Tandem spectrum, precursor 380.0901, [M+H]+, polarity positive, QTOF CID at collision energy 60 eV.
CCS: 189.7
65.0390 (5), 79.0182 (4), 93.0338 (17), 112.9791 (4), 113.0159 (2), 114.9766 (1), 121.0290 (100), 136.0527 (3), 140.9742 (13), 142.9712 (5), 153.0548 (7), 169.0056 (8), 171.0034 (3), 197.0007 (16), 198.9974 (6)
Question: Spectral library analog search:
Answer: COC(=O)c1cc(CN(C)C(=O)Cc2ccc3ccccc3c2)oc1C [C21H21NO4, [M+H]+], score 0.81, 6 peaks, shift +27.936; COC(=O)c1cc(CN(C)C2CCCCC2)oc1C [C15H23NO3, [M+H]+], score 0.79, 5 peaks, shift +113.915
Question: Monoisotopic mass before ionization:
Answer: 379.0823
Question: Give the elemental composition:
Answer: C18H18ClNO6
Question: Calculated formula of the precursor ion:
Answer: C18H19ClNO6+
Question: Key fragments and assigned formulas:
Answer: 197.0007 C9H6ClO3+, 169.0056 C8H6ClO2+, 153.0548 C8H9O3+, 140.9742 C6H2ClO2+, 121.0290 C7H5O2+, 93.0338 C6H5O+, 79.0182 C5H3O+, 65.0390 C5H5+
Question: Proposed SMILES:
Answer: c1(C(=O)N(C)Cc2cc(C(=O)OC)c(C)o2)cc(Cl)c2c(c1)OCCO2
Question: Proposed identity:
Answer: methyl 5-{[1-(8-chloro-2,3-dihydro-1,4-benzodioxin-6-yl)-N-methylformamido]methyl}-2-methylfuran-3-carboxylate
